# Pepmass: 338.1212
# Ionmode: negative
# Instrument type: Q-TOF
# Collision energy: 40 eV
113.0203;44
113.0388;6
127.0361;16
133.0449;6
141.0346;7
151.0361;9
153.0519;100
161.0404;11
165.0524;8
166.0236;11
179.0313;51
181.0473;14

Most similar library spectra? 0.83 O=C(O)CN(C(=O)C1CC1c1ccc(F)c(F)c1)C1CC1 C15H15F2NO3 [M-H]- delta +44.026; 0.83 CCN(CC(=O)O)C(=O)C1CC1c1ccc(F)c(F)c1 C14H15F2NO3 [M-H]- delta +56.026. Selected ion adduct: [M-H]-. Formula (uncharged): C17H19F2NO4. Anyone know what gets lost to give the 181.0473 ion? C7H11NO3. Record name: 2-{1-[2-(3,4-difluorophenyl)cyclopropyl]-N-(oxan-4-yl)formamido}acetic acid. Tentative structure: O=C(O)CN(C(=O)C1CC1c1ccc(F)c(F)c1)C1CCOCC1.
